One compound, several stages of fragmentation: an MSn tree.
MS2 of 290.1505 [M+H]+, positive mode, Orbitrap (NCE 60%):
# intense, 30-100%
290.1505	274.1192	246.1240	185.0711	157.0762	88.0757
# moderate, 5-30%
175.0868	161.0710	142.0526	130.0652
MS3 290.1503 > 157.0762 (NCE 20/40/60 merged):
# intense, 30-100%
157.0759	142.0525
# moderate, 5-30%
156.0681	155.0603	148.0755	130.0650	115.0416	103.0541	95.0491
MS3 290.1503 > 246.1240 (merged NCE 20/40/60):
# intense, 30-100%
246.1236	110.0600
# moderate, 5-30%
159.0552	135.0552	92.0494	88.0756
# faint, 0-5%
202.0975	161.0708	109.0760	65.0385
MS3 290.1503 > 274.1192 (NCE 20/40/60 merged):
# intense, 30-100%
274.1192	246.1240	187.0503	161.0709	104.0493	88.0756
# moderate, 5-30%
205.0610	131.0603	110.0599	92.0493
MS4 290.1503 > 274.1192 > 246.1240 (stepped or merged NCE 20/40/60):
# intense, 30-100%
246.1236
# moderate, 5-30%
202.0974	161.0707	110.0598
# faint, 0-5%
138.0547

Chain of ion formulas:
C15H20N3O3+ -(C5H11NO3)-> C10H9N2+
C15H20N3O3+ -(C2H4O)-> C13H16N3O2+
C15H20N3O3+ -(CH4)-> C14H16N3O3+ -(CO)-> C13H16N3O2+
{"formula": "C15H19N3O3", "smiles": "C(C)(O)c1cc(C)cn2c(=O)cc(N3CCOCC3)nc12"}
